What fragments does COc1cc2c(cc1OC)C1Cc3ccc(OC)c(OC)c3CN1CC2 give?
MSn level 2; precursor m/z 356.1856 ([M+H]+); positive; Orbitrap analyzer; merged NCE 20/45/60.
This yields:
| Mass | relative abundance | Annotation |
| :--- | :--- | :--- |
| 105.070 | 3 | C8H9+ |
| 131.073 | 4 | C9H9N+ |
| 148.076 | 8 | C9H10NO+ |
| 150.067 | 8 | C9H10O2+ |
| 159.068 | 3 | C10H9NO+ |
| 165.091 | 18 | C10H13O2+ |
| 176.071 | 14 | C10H10NO2+ |
| 177.078 | 16 | C10H11NO2+ |
| 190.086 | 3 | C11H12NO2+ |
| 192.102 | 100 | C11H14NO2+ |
| 356.186 | 67 | C21H26NO4+ |
